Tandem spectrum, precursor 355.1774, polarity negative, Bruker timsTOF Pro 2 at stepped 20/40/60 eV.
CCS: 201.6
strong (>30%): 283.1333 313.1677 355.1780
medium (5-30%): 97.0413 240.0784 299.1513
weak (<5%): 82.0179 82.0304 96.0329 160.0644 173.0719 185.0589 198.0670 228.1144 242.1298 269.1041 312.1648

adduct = [M-H]-
neutral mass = 356.1848
fragments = 313.1677 C17H21N4O2-; 299.1513 C16H19N4O2-; 242.1298 C14H16N3O-; 240.0784 C13H10N3O2-; 97.0413 C4H5N2O-
formula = C19H24N4O3
rdbe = 10
smiles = c1c(NC(=O)C(C)Nc2ccc3c(c2)CCC(=O)N3CCC)noc1C
name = N-(5-methyl-1,2-oxazol-3-yl)-2-[(2-oxo-1-propyl-1,2,3,4-tetrahydroquinolin-6-yl)amino]propanamide
